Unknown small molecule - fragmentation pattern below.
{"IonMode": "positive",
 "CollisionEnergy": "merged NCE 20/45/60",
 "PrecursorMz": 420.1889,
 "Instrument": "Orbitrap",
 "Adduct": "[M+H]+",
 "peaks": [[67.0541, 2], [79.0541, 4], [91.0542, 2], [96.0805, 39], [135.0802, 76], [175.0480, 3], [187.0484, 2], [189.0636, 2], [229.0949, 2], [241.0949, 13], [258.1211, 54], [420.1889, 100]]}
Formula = C22H24F3N3O2
Smiles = FC(F)(F)c1ccc(N2CC3CCN(C(=O)Cc4ccc(OC)c(C)c4)C3C2)nc1
